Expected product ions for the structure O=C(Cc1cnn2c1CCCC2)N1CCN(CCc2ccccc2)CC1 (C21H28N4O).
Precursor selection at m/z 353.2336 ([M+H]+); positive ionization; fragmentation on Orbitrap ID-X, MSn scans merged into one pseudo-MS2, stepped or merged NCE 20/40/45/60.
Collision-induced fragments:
|ProductMz|relative abundance|Annotation|
|-----|-----|-----|
|51.0229|8|C4H3+|
|53.0386|10|C4H5+|
|77.0385|6|C6H5+|
|79.0542|9|C6H7+|
|80.0494|7|C5H6N+|
|95.0491|7|C6H7O+|
|99.0915|3|C5H11N2+|
|103.0542|7|C8H7+|
|105.0698|47|C8H9+|
|107.0603|46|C6H7N2+|
|135.0916|100|C8H11N2+|
|148.1120|2|C10H14N+|
|163.0866|7|C9H11N2O+|
|191.1543|61|C12H19N2+|
|353.2331|22|C21H29N4O+|
